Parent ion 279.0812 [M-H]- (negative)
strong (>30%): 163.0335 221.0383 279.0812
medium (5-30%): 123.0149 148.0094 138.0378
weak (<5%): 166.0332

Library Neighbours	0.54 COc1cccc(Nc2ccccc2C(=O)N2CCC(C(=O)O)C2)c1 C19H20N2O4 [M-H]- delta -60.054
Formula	C13H16N2O3S
Smiles	Cn1c(=NC(=O)C(O)C(C)(C)O)sc2ccccc21
Instrument	Bruker timsTOF Pro 2
Collision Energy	stepped 20/40/60 eV
Ccs	159.5
